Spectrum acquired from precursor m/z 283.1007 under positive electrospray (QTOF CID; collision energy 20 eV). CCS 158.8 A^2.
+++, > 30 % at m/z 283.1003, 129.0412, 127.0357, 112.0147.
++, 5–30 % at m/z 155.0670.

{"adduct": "[M+H]+", "neutral_mass": "282.0928", "candidate_formulas": "C14H16ClFN2O (-0.3 ppm), C7H15F5N4S (-1.2 ppm), C12H12F2N4O2 (+2.1 ppm), C7H15FN6O3S (+8.5 ppm); 30 CHNOPSFCl formulas within 10 ppm", "formula": "C12H12F2N4O2", "precursor_ion": "C12H13F2N4O2+", "fragments": "155.0670 C9H9F2+; 129.0412 C3H5N4O2+; 127.0357 C7H5F2+; 112.0147 C3H2N3O2+", "rdbe": "8", "name": "N-[1-(2,6-difluorophenyl)propan-2-yl]-5-oxo-2,5-dihydro-1H-1,2,4-triazole-3-carboxamide", "smiles": "CC(Cc1c(F)cccc1F)NC(=O)c1nc(=O)[nH][nH]1"}
